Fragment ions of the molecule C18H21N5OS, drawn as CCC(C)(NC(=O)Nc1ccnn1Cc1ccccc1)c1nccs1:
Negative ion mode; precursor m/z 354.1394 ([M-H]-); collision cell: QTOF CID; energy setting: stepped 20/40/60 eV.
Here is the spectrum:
+++ (> 30 %): m/z 172.088
++ (5–30 %): m/z 81.034	131.061	354.140
+ (≤ 5 %): m/z 170.072
CCS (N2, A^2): 186.2
